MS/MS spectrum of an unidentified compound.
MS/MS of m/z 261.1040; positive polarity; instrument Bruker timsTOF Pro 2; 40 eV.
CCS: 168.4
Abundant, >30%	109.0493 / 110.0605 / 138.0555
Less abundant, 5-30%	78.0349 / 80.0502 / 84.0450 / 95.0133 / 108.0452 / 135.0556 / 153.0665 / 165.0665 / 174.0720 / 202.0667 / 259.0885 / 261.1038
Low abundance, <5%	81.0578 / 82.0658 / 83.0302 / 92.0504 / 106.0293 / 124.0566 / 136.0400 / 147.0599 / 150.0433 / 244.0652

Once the [M+H]+ adduct is accounted for, M = 261.1040 - 1.0073 = 260.0967 Da.
Note: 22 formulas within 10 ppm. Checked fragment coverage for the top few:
C6H15ClF2N6O +1.3 ppm, 39%
C11H14F2N2O3 -2.0 ppm, 59%
C14H13FN2O2 +2.4 ppm, 65%
C9H16N4O3S +9.3 ppm, 59%
Top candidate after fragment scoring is C14H13FN2O2 at +2.4 ppm with RDBE 9.
Assign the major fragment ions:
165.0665 C8H9N2O2+, loss of C6H5F
153.0665 C7H9N2O2+, loss of C7H5F
138.0555 C7H8NO2+, loss of C7H6FN
135.0556 C7H7N2O+, loss of C7H7FO
124.0566 C7H7FN+, loss of C7H7NO2
110.0605 C6H8NO+, loss of C8H6FNO
82.0658 C5H8N+, loss of C9H6FNO2
81.0578 C5H7N+, loss of C9H7FNO2
Substructures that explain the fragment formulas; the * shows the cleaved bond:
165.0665 *CNC(=O)c1ccc(=O)n(C)c1
153.0665 *NC(=O)c1ccc(=O)n(C)c1
138.0555 *C(=O)c1ccc(=O)n(C)c1
124.0566 *NCc1cccc(F)c1
Compound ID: N-[(3-fluorophenyl)methyl]-1-methyl-6-oxo-1,6-dihydropyridine-3-carboxamide; molecular formula C14H13FN2O2; SMILES Cn1cc(C(=O)NCc2cccc(F)c2)ccc1=O
